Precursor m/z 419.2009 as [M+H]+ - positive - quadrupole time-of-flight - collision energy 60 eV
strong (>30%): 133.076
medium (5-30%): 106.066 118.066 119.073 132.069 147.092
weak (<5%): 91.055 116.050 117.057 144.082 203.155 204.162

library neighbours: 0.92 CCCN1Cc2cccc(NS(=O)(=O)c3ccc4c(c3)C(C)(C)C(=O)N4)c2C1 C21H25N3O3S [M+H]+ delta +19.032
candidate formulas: C16H29F3N2O7 (+2.2 ppm), C22H30N2O4S (+2.4 ppm), C20H32FO6P (+3.8 ppm); 130 CHNOPSFCl formulas within 10 ppm
formula: C22H30N2O4S
smiles: COc1cc(C)c(S(=O)(=O)Nc2cccc3c2CN(CCC(C)C)C3)cc1OC
